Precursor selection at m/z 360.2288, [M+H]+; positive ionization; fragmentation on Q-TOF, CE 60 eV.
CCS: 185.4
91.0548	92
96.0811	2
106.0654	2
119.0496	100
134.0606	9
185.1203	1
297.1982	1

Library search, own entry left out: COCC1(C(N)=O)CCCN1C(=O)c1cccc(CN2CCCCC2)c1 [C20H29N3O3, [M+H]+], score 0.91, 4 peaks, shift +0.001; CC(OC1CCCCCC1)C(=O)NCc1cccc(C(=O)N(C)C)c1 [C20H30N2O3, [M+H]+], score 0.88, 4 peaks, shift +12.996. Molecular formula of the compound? C20H29N3O3. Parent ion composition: C20H30N3O3+. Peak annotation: 134.0606 C8H8NO+; 119.0496 C8H7O+; 91.0548 C7H7+. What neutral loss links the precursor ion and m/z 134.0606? C12H22N2O2. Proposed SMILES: NC(=O)CC1(O)CCCN(Cc2cccc(C(=O)N3CCCCC3)c2)C1. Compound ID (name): 2-(3-hydroxy-1-{[3-(piperidine-1-carbonyl)phenyl]methyl}piperidin-3-yl)acetamide.
